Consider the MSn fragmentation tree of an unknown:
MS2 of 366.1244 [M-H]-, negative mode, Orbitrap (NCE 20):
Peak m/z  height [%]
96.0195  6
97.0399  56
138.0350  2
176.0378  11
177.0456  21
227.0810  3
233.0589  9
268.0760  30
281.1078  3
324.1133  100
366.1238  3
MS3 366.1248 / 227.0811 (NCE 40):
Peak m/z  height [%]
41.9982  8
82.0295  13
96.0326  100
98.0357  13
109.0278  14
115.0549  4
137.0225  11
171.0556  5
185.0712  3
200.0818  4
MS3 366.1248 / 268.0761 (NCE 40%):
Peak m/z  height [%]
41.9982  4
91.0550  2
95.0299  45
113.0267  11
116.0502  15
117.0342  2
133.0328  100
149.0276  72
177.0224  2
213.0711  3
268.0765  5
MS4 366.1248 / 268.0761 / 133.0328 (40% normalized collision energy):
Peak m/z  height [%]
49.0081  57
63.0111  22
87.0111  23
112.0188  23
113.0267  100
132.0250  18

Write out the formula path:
C20H17FN3O3-, minus C7H6FNO gives C13H11N2O2-
1. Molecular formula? C20H18FN3O3
2. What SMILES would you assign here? Cc1cc(NC(=O)C(Cc2ccccc2)NC(=O)c2ccc(F)cc2)no1
